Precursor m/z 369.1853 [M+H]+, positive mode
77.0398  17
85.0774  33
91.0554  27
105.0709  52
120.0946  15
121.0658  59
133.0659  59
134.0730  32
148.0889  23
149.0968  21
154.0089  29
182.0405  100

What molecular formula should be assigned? C18H28N2O4S. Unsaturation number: 6. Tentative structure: CCOc1ccc(C(C)(C)C)cc1S(=O)(=O)N1CCN(C(C)=O)CC1. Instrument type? Bruker timsTOF Pro 2. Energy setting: 60 eV. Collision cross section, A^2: 191.8.
